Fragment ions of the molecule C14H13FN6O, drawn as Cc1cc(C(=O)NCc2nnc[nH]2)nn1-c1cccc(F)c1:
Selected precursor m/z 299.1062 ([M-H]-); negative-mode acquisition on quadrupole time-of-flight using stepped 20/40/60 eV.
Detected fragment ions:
90.0351 8
98.0361 11
110.0420 78
123.0305 8 C4H3N4O-
134.0412 11
175.0678 82 C10H8FN2-
218.0723 10
299.1068 100 C14H12FN6O-
